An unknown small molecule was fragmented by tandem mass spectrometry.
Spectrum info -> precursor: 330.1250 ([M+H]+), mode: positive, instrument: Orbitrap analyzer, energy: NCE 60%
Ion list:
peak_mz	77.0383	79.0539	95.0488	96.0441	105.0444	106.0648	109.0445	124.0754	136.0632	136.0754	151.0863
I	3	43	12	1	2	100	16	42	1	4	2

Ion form [M+H]+; neutral M computed as 330.1250 - 1.0073 = 329.1177.
Mass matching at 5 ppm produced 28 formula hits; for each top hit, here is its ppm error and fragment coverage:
C17H16FN3O3 +0.5 ppm, 100%
C10H16FN9OS -1.6 ppm, 100%
C14H17F2N3O4 -3.0 ppm, 100%
Explained-intensity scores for C17H16FN3O3 and C14H17F2N3O4 are indistinguishable; the molecular formula is C17H16FN3O3 (+0.5 ppm, RDBE 11).
Assigned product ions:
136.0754 C8H10NO+, loss of C9H7FN2O2
124.0754 C7H10NO+, loss of C10H7FN2O2
109.0445 C7H6F+, loss of C10H11N3O3; fluorobenzyl
106.0648 C7H8N+, loss of C10H9FN2O3
79.0539 C6H7+, loss of C11H10FN3O3
Product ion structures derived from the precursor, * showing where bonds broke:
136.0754 *Cc1nc(C)ccc1OC
124.0754 *c1nc(C)ccc1OC
109.0445 *Cc1ccc(F)cc1
106.0648 *Cc1nc(C)ccc1*
Note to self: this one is c1(Cc2ccc(F)cc2)noc(=O)n1Cc1nc(C)ccc1OC, C17H16FN3O3.
Closely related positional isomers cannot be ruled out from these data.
